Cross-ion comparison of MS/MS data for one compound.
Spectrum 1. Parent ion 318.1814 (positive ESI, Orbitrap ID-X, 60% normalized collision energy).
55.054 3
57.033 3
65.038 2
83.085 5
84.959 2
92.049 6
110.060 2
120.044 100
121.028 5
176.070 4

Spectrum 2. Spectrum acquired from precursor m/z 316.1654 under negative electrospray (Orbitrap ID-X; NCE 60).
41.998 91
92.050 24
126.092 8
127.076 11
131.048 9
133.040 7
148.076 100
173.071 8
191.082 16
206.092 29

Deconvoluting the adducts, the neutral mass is 317.1741 from 318.1814 as [M+H]+, 317.1727 from 316.1654 as [M-H]-.
What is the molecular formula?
C17H23N3O3
Identify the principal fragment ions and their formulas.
from the [M+H]+ precursor, 176.070 C10H10NO2+, 120.044 C7H6NO+, 92.049 C6H6N+, 83.085 C6H11+, 55.054 C4H7+
Proposed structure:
CCC(=O)Nc1ccc(C(=O)NNC(=O)C2CCCCC2)cc1
